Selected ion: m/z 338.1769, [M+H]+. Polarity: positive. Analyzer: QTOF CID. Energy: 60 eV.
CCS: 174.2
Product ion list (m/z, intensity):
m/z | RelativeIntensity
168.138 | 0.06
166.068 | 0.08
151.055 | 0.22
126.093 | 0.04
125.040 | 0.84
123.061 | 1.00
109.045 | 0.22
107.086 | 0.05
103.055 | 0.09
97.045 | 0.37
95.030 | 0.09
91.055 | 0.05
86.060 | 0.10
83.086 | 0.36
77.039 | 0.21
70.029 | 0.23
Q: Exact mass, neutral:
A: 337.1689
Q: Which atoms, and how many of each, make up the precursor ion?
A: C18H25FNO4+
Q: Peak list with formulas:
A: 125.040 C7H6FO+; 123.061 C8H8F+; 97.045 C6H6F+; 83.086 C6H11+; 70.029 C3H4NO+
Q: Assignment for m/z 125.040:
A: C7H6FO+
Q: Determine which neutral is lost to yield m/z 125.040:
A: C11H19NO3
Q: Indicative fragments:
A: 109.045 = fluorobenzyl; 77.039 = phenyl
Q: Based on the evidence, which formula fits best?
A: C18H24FNO4
Q: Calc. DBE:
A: 7
Q: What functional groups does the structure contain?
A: carboxylic acid, amide, benzene ring, aryl fluoride
Q: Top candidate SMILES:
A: CC(C)CC(C)(CC(=O)O)C(=O)N1CCOc2cc(F)ccc2C1
